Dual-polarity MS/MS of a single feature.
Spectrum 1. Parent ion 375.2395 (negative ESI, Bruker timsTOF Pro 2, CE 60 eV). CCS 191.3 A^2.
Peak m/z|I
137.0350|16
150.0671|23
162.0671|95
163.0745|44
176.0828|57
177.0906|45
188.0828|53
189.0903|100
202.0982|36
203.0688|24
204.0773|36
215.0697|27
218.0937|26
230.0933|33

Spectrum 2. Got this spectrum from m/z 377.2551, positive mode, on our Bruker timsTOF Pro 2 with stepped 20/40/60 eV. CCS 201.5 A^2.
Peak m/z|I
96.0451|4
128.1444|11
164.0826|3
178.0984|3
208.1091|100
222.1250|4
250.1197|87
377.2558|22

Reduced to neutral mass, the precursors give 376.2468 from 375.2395 as [M-H]-, 376.2478 from 377.2551 as [M+H]+.
Predicted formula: C20H32N4O3. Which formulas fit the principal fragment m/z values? from the [M+H]+ precursor, 250.1197 C12H16N3O3+, 222.1250 C11H16N3O2+, 208.1091 C10H14N3O2+, 128.1444 C8H18N+, 96.0451 C5H6NO+. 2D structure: C1CN(c2nc(C)c(CCC(=O)N3CCCC(CC)CC3)c(=O)[nH]2)CCO1.
